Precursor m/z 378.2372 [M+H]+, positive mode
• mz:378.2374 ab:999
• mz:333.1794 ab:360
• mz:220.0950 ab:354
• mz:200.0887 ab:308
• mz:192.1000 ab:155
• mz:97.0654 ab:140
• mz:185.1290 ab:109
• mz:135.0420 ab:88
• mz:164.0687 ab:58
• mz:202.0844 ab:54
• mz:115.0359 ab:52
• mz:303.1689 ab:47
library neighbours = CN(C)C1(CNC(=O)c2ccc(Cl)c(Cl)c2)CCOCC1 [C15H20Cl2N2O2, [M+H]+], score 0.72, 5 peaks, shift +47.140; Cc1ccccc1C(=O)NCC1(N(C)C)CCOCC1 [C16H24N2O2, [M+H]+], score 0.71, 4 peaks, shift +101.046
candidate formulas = C15H31F4N3O3 (-0.6 ppm), C18H30F3N3O2 (+2.4 ppm), C10H29F2N9O4 (-3.0 ppm); 33 CHNOPSFCl formulas within 10 ppm
formula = C18H30F3N3O2
fragments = 333.1794 C16H24F3N2O2+, 220.0950 C10H13F3NO+, 200.0887 C10H12F2NO+, 192.1000 C9H13F3N+, 97.0654 C6H9O+
neutral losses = C2H7N (dimethylamine or ethylamine) to 333.1794
smiles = CN(C)C1(CNC(=O)N2CCC(C(F)(F)F)C3(CCC3)C2)CCOCC1
instrument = Bruker timsTOF Pro 2
collision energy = 20/40/60 eV combined
ccs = 188.8
